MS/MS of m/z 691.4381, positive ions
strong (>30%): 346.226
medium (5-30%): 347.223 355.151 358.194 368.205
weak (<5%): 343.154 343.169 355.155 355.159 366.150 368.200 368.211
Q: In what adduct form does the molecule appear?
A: [2M+H]+
Q: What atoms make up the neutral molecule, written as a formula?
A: C18H27N5O2
Q: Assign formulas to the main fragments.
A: 346.226 C18H28N5O2+
Q: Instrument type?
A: Bruker timsTOF Pro 2
Q: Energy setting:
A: 20 eV
Q: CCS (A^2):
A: 263.1
